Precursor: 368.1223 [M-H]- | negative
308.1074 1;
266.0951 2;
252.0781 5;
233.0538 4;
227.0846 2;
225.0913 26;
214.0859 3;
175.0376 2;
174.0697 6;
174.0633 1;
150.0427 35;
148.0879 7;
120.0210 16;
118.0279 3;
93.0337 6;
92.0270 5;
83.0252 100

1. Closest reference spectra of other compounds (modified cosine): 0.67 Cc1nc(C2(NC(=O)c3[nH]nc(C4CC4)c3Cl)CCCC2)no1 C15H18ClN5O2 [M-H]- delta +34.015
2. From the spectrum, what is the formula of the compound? C17H18F3N3O3
3. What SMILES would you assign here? Cc1nc(C2(NC(=O)c3ccc(OCC(F)(F)F)cc3)CCCC2)no1
4. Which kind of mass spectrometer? Bruker timsTOF Pro 2
5. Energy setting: 40 eV
6. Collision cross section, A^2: 190.9
